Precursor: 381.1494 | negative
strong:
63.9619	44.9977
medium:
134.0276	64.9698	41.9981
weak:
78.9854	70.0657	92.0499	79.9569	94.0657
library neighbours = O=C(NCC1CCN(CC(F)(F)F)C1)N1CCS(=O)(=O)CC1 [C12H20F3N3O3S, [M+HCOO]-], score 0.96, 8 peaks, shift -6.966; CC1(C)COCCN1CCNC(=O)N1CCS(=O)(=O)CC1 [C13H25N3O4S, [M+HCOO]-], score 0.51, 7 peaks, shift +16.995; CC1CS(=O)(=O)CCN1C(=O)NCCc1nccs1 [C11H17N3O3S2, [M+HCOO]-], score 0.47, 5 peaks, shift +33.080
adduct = [M+HCOO]-
candidate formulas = C17H21F5O (-0.2 ppm), C7H20ClF3N10 (-0.3 ppm), C17H24N2O3S (+1.3 ppm), C11H25N6O2PS (+4.4 ppm), C14H23ClF2N4O (-4.9 ppm); 25 CHNOPSFCl formulas within 5 ppm
formula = C17H24N2O3S
fragments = 134.0276 C4H8NO2S-, 78.9854 CH3O2S-, 64.9698 HO2S-, 63.9619 O2S-, 41.9981 CNO-
diagnostic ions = 41.9981 = cyanate
groups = sulfone; urea; benzene ring
smiles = O=C(NC(c1ccccc1)C1CCCC1)N1CCS(=O)(=O)CC1
instrument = Orbitrap ID-X
collision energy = NCE 60%
